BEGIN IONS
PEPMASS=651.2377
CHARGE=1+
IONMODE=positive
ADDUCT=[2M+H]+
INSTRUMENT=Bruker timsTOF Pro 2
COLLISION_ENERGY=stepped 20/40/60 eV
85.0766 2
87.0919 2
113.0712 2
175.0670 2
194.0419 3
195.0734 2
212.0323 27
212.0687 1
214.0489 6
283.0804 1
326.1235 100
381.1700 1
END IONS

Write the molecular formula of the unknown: C14H14F3N5O. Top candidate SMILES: O=C(c1nnn(-c2ccccc2)c1C(F)(F)F)N1CCNCC1.
